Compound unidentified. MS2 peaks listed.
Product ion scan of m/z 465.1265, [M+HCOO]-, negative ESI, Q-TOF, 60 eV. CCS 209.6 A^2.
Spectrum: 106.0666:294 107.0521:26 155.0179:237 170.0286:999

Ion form [M+HCOO]-; neutral M computed as 465.1265 - 44.9982 = 420.1283.
Note: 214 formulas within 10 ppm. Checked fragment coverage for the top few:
C22H20F4N2S -0.1 ppm, 100%
C21H23Cl2FN4 -0.2 ppm, 100%
C14H16F4N8O3 +0.4 ppm, 100%
C18H20N4O8 +0.4 ppm, 100%
C21H25ClN2O3S +2.0 ppm, 100%
Fragment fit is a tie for C21H25ClN2O3S and C18H20N4O8. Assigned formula C21H25ClN2O3S (+2.0 ppm, RDBE 10).
Observed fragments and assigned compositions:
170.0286 C7H8NO2S-, loss of C15H18ClNO3
155.0179 C7H7O2S-, loss of C15H19ClN2O3
106.0666 C7H8N-, loss of C15H18ClNO5S
Substructure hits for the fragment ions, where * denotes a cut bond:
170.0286 *N(*)S(=O)(=O)c1ccc(C)cc1
155.0179 *S(=O)(=O)c1ccc(C)cc1
Hit: N-[1-(4-chlorophenyl)ethyl]-1-(4-methylbenzenesulfonyl)piperidine-4-carboxamide, C21H25ClN2O3S, Cc1ccc(S(=O)(=O)N2CCC(C(=O)NC(C)c3ccc(Cl)cc3)CC2)cc1
